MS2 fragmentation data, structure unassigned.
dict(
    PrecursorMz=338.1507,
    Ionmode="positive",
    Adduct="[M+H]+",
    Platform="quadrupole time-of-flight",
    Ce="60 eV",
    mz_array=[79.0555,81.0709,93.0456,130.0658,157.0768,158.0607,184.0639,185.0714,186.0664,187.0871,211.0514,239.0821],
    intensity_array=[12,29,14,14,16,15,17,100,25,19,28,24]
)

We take [M+H]+, so the intact neutral weighs 338.1507 - 1.0073 = 337.1434 Da.
Against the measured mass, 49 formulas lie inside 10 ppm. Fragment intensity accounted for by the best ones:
C12H19N9OS +0.3 ppm, 100%
C19H19N3O3 +2.3 ppm, 100%
C9H17F2N9O3 +3.5 ppm, 96%
C14H20ClN7O +4.9 ppm, 100%
Equal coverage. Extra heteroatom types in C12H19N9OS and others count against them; C19H19N3O3 stands (+2.3 ppm, RDBE 12).
How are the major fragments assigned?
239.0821 C14H11N2O2+, loss of C5H9NO
211.0514 C12H7N2O2+, loss of C7H13NO
187.0871 C11H11N2O+, loss of C8H9NO2
185.0714 C11H9N2O+, loss of C8H11NO2
184.0639 C11H8N2O+, loss of C8H12NO2
158.0607 C10H8NO+, loss of C9H12N2O2
157.0768 C10H9N2+, loss of C9H11NO3
93.0456 C5H5N2+, loss of C14H15NO3
81.0709 C6H9+, loss of C13H11N3O3
Cleaved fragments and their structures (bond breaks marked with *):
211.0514 *c1ccc(Oc2cccc(C(N)=O)c2)nc1
185.0714 *Nc1ccc(Oc2cccc(*)c2)nc1
184.0639 *Nc1ccc(Oc2cccc(*)c2)nc1
93.0456 *Nc1ccc(*)nc1
We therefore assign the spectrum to NC(=O)c1cccc(Oc2ccc(NC(=O)C3CC=CCC3)cn2)c1, a compound of formula C19H19N3O3.
